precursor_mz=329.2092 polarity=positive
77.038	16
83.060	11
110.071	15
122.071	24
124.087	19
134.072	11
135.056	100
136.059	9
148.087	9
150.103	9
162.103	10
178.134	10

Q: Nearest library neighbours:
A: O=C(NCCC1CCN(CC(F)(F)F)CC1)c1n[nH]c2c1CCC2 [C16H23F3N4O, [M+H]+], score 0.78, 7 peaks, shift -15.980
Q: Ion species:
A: [M+H]+
Q: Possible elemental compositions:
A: C17H24N6O (+2.3 ppm), C9H28N8O3S (+4.3 ppm), C22H26F2 (+5.1 ppm); 25 CHNOPSFCl formulas within 10 ppm
Q: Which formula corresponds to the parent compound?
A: C17H24N6O
Q: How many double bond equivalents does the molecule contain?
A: 9
Q: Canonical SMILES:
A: Cc1cc(N2CCCC(NC(=O)c3cc4n(n3)CCC4)C2)n(C)n1
Q: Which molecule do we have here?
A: N-[1-(1,3-dimethyl-1H-pyrazol-5-yl)piperidin-3-yl]-4H,5H,6H-pyrrolo[1,2-b]pyrazole-2-carboxamide
Q: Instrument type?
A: Bruker timsTOF Pro 2
Q: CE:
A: 60 eV
Q: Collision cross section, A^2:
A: 181.1
